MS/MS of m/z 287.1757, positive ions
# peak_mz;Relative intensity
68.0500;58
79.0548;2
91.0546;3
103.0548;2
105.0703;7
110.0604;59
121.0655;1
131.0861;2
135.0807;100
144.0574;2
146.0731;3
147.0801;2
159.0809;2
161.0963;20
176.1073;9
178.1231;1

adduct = [M+H]+
neutral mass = 286.1681
candidate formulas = C9H24ClFN6O (0.0 ppm), C8H24FN6O2P (+0.6 ppm), C17H22N2O2 (+1.0 ppm), C10H22N8S (-1.4 ppm), C12H25F3N2S (-2.2 ppm); 16 CHNOPSFCl formulas within 10 ppm
formula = C17H22N2O2
precursor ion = C17H23N2O2+
fragments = 135.0807 C9H11O+, 110.0604 C6H8NO+, 68.0500 C4H6N+
smiles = c1(C)onc(C)c1CN1CCCc2cc(OC)ccc2C1
instrument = Bruker timsTOF Pro 2
collision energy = 40 eV
ccs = 169.3
